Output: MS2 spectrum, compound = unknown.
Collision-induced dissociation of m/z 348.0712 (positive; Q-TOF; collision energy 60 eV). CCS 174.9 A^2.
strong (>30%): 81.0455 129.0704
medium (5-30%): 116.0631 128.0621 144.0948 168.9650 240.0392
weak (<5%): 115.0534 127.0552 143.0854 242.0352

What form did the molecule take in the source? [M+H]+
MONOISOTOPIC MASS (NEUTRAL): 347.0633
Identify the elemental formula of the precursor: C16H19BrN3O+
Which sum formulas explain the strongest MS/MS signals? 168.9650 C7H6Br+, 129.0704 C10H9+, 81.0455 C4H5N2+
How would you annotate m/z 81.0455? C4H5N2+
Name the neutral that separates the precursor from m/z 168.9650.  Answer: C9H13N3O
Best-fit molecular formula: C16H18BrN3O
How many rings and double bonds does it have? 9
Substructure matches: amide, benzene ring, piperidine, pyrazole, aryl bromide
Inferred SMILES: O=C(Cc1ccn[nH]1)N1CCC(c2ccccc2Br)CC1
